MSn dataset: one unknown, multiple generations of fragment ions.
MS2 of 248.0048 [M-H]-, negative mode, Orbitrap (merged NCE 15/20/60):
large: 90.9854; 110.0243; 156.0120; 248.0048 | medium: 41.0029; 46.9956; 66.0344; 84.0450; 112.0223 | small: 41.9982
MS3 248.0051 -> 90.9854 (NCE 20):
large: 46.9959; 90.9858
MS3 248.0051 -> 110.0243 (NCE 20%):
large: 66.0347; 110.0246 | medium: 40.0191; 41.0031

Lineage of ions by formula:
C8H10NO4S2- -(C6H7NO2S)-> C2H3O2S-
C8H10NO4S2- -(C3H6O2S2)-> C5H4NO2-
{"formula": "C8H11NO4S2", "class": "Amino acids, peptides, and analogues", "name": "Erdosteine", "smiles": "O=C(O)CSCC(=O)NC1CCSC1=O"}
